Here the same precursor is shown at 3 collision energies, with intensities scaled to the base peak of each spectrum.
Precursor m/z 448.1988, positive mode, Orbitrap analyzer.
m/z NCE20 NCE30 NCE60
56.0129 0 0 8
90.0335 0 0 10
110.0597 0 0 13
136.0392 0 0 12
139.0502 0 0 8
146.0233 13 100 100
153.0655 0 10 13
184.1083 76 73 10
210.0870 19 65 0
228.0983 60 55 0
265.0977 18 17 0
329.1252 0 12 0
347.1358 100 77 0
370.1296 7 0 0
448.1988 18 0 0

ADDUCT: [M+H]+
FRAGMENTS: 329.1252 C16H17N4O4+; 265.0977 C16H13N2O2+; 210.0870 C9H12N3O3+; 184.1083 C8H14N3O2+; 153.0655 C7H9N2O2+; 146.0233 C8H4NO2+; 136.0392 C7H6NO2+; 110.0597 C6H8NO+
FORMULA: C24H25N5O4
SMILES: CN1C(=O)NC2(CCN(C(=O)Nc3cccc(C(=O)N4CCc5ccccc54)c3)CC2)C1=O
